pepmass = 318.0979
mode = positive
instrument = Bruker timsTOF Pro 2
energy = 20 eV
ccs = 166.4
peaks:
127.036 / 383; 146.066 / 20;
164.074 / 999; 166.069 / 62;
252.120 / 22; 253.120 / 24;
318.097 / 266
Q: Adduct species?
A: [M+H]+
Q: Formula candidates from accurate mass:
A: C14H17F2NO3S (+2.8 ppm), C10H16N5O5P (+5.4 ppm), C14H14F3NO4 (+9.9 ppm); 54 CHNOPSFCl formulas within 10 ppm
Q: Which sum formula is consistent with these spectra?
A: C14H17F2NO3S
Q: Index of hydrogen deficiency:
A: 6
Q: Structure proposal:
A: c1(CC(=O)N2CCS(=O)(=O)C(C)(C)C2)cc(F)ccc1F
